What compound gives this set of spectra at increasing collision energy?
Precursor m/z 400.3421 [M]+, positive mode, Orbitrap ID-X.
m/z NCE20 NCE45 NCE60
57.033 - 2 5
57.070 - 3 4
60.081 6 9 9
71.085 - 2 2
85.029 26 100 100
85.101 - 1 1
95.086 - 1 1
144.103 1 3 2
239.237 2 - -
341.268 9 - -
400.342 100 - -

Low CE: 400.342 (C23H46NO4+) most intense. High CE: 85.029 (C4H5O2+) most intense.
{"formula": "C23H46NO4+", "class": "Fatty acid esters", "np_class": "Fatty acids / Fatty esters / Fatty acyl carnitines", "smiles": "CCCCCCCCCCCCCCCC(=O)OC(CC(=O)O)C[N+](C)(C)C", "name": "Palmitoylcarnitine"}
